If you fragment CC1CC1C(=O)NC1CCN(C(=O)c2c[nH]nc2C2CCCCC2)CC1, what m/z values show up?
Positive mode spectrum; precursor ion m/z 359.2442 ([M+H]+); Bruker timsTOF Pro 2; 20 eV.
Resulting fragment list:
INTENSE (above 30% of base peak):
177.1029 / 183.1498 / 359.2441
FAINT (below 5%):
277.2018
Collision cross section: 192.7
